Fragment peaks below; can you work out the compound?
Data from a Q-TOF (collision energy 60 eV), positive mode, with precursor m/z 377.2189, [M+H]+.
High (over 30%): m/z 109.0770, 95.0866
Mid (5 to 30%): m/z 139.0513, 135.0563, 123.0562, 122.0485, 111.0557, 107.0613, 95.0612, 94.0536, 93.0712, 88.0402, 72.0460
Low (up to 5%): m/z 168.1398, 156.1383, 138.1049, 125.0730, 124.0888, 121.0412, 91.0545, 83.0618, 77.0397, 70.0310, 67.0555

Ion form [M+H]+; neutral M computed as 377.2189 - 1.0073 = 376.2116.
44 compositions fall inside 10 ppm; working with C19H28N4O4 (+1.5 ppm; RDBE 8).
Subformula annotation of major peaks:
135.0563 C7H7N2O+, loss of C12H22N2O3
109.0770 C6H9N2+, loss of C13H20N2O4
95.0866 C7H11+, loss of C12H18N4O4
95.0612 C5H7N2+, loss of C14H22N2O4
93.0712 C7H9+, loss of C12H20N4O4
Substructures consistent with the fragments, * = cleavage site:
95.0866 *CC1(C*)CCCC1
95.0612 *C(*)c1cnn(C)c1
93.0712 *CC1(C*)CCCC1
Taken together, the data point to (5S,6R)-4-methyl-5-(1-methyl-1H-pyrazol-4-yl)-6-{7-oxa-10-azaspiro[4.6]undecane-10-carbonyl}morpholin-3-one (C19H28N4O4; C1CCCC12COCCN(C(=O)C1OCC(=O)N(C)C1c1cnn(C)c1)C2).
